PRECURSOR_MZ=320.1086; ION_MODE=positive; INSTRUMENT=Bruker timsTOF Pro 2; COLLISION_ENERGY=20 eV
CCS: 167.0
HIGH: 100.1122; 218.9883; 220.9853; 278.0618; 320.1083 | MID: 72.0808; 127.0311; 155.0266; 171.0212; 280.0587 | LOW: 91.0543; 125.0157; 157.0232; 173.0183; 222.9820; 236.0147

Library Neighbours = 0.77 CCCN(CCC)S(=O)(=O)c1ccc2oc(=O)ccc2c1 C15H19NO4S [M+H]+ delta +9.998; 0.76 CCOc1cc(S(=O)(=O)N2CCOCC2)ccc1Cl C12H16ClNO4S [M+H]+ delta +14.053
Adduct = [M+H]+
Formula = C14H22ClNO3S
Neutral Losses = C3H6 (propene) to 278.0618
Diagnostic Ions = 125.0157 = chlorobenzyl
Rdbe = 4
Groups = methoxy, sulfonamide, benzene ring, aryl chloride
Smiles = CCCN(CCC)S(=O)(=O)c1cc(Cl)c(C)cc1OC
